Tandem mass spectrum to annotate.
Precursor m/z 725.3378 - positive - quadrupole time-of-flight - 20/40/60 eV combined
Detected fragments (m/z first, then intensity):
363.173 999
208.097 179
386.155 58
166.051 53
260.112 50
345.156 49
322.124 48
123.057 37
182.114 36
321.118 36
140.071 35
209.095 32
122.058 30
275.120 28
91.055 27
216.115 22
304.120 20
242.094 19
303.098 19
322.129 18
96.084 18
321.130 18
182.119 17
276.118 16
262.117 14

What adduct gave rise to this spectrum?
[2M+H]+
Neutral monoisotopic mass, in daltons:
362.1642
Which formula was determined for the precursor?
C38H47F2N4O8+
Product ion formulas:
208.097 C11H14NO3+
Give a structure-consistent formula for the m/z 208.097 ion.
C11H14NO3+
Elemental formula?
C19H23FN2O4
Hydrogen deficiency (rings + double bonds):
9
Q: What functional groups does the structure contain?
ester, amide, alcohol, benzene ring, aryl fluoride
Structure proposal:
Cc1[nH]c(C(=O)NCc2ccc(CO)c(F)c2)c(C)c1C(=O)OC(C)C
